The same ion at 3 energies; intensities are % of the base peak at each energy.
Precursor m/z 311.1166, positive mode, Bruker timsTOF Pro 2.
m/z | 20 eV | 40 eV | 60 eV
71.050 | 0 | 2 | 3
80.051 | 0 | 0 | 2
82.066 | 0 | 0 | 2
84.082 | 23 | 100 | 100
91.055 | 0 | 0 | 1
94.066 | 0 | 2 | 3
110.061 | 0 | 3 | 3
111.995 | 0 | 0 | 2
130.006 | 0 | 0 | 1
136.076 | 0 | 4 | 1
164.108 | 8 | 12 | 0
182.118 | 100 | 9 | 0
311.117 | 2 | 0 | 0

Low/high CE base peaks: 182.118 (C10H16NO2+) / 84.082 (C5H10N+).
{"adduct": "[M+H]+", "formula": "C15H19ClN2O3", "smiles": "O=C(N1CCCC(Oc2ccc(Cl)cn2)C1)C1(O)CCC1", "name": "1-{3-[(5-chloropyridin-2-yl)oxy]piperidine-1-carbonyl}cyclobutan-1-ol"}
